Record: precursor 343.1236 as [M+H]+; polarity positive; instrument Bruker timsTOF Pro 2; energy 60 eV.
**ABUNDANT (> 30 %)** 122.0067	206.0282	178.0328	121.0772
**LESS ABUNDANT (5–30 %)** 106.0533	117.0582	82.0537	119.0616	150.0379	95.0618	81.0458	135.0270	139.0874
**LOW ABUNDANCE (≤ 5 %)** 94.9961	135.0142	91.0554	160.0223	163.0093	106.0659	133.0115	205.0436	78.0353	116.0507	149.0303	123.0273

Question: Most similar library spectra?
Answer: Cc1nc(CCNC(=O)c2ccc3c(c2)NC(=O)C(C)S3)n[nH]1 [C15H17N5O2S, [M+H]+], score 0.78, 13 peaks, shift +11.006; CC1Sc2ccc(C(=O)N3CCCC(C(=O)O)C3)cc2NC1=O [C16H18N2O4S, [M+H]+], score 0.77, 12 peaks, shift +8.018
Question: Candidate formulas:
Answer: C17H18N4O2S (+3.7 ppm), C12H21F6O2P (-5.9 ppm), C8H19ClF4N6O2 (-9.0 ppm); 75 CHNOPSFCl formulas within 10 ppm
Question: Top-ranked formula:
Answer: C17H18N4O2S
Question: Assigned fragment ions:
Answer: 206.0282 C10H8NO2S+; 178.0328 C9H8NOS+; 122.0067 C6H4NS+; 121.0772 C7H9N2+; 119.0616 C7H7N2+; 117.0582 C8H7N+; 106.0533 C6H6N2+; 82.0537 C4H6N2+
Question: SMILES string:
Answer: CC1Sc2ccc(C(=O)NC3CCc4nccn4C3)cc2NC1=O
Question: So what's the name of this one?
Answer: N-{5H,6H,7H,8H-imidazo[1,2-a]pyridin-6-yl}-2-methyl-3-oxo-3,4-dihydro-2H-1,4-benzothiazine-6-carboxamide
